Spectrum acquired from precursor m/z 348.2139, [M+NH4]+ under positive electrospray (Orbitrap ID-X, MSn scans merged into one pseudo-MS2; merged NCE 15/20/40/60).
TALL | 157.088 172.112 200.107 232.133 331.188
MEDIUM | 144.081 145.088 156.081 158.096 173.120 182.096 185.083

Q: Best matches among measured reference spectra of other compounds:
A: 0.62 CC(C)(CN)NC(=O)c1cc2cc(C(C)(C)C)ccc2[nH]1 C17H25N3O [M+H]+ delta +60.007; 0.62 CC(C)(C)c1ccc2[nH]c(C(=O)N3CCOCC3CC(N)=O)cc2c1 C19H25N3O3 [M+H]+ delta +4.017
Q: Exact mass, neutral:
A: 330.1804
Q: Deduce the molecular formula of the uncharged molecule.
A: C16H22N6O2
Q: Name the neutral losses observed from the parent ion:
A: H3N (ammonia from the adduct) to 331.188
Q: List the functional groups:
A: methoxy; carbamate; benzene ring
Q: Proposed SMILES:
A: COC(=O)N1CCCC(Nc2nnn(C)n2)c2cc(C)cc(C)c21
